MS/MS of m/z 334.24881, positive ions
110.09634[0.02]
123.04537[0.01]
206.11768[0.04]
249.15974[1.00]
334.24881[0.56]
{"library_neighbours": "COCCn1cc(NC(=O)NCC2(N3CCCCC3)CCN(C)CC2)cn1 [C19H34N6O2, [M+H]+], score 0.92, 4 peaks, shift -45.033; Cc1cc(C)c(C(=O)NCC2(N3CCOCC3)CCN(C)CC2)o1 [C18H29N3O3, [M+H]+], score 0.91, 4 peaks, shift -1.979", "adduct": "[M+H]+", "formula": "C19H31N3O2", "precursor_ion": "C19H32N3O2+", "fragments": "249.15974 C14H21N2O2+, 206.11768 C12H16NO2+", "smiles": "Cc1cc(C)c(C(=O)NCC2(N3CCCCC3)CCN(C)CC2)o1", "instrument": "Orbitrap ID-X", "collision_energy": "15% (normalized)"}
